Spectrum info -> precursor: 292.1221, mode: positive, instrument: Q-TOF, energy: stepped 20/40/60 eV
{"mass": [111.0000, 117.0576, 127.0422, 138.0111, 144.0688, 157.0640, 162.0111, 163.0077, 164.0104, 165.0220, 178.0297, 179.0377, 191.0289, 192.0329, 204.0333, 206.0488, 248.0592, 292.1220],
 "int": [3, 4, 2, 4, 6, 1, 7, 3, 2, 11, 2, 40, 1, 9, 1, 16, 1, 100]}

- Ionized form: [M+H]+
- Anyone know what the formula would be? C15H18ClN3O
- Canonical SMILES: CC(C)C1CN(c2ncnc3cc(Cl)ccc23)CCO1
- Exam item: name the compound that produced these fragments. 7-chloro-4-[2-(propan-2-yl)morpholin-4-yl]quinazoline
